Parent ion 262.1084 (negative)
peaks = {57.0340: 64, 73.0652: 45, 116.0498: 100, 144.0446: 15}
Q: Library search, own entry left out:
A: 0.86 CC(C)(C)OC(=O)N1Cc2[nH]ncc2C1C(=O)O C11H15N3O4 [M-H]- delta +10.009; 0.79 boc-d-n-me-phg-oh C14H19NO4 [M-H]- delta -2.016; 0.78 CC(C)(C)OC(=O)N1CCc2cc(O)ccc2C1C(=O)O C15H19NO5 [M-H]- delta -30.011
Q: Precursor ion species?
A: [M-H]-
Q: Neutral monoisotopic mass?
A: 263.1158
Q: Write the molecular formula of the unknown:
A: C14H17NO4
Q: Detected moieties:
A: carboxylic acid, carbamate, benzene ring
Q: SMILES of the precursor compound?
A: CC(C)(C)OC(=O)N1Cc2ccccc2C1C(=O)O
Q: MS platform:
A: Orbitrap ID-X
Q: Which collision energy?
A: NCE 60
